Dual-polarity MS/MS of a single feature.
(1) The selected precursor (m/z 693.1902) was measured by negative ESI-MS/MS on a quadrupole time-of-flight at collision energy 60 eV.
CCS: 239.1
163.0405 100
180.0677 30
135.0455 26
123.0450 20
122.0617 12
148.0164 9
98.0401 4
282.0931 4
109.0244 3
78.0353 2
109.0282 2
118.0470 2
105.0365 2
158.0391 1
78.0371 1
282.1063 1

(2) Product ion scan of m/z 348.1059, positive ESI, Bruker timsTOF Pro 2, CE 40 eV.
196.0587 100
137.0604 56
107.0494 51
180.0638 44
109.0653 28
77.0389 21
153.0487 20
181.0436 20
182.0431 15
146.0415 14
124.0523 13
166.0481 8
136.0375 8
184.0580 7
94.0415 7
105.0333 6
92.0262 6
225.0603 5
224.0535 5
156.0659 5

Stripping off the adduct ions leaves 347.0987 from 693.1902 as [2M-H]-; 347.0986 from 348.1059 as [M+H]+.
FORMULA	C15H16F3NO5
FRAGMENTS	from the [M+H]+ precursor, 196.0587 C7H9F3NO2+, 180.0638 C7H9F3NO+, 109.0653 C7H9O+, 107.0494 C7H7O+, 77.0389 C6H5+
SMILES	COc1cccc(OCC(=O)N2CCC(C(=O)O)(C(F)(F)F)C2)c1
